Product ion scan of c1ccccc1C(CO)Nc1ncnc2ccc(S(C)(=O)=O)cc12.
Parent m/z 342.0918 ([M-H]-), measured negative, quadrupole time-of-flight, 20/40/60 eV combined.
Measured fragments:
strong (>30%): 233.095 312.081 [C16H14N3O2S-]
medium (5-30%): 342.090 [C17H16N3O3S-]
weak (<5%): 141.031 220.018 [C9H6N3O2S-]
CCS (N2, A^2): 188.7
